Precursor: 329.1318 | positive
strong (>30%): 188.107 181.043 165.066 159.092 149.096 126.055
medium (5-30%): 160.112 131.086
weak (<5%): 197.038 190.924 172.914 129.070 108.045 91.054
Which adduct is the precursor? [M+H]+
Molecular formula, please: C18H20N2O2S
Compound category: Benzenoids / Tetralins
Functional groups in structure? methoxy; benzene ring; pyridine
Title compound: Liranaftate
Putative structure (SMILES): C1CCCc2cc(OC(=S)N(C)c3cccc(OC)n3)ccc21
Which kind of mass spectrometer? Orbitrap ID-X
Which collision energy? NCE 30
